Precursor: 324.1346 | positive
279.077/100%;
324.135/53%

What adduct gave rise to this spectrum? [M+H]+. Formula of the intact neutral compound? C18H17N3O3. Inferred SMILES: CCNC(=O)c1cccc(NC(=O)c2cc3nc(C)ccc3o2)c1. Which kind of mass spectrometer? Bruker timsTOF Pro 2. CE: 20 eV. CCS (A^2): 185.7.
